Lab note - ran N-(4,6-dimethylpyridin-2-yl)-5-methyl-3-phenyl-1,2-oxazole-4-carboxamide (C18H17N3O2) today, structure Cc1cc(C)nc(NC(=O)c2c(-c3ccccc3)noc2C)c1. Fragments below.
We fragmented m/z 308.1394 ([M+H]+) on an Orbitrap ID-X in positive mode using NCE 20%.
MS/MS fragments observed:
- 144.0443: 31 "C9H6NO+"
- 149.0708: 3 "C8H9N2O+"
- 160.0756: 4 "C10H10NO+"
- 173.0709: 4 "C10H9N2O+"
- 186.0549: 23 "C11H8NO2+"
- 266.1288: 8 "C16H16N3O+"
- 290.1289: 4 "C18H16N3O+"
- 308.1392: 100 "C18H18N3O2+"
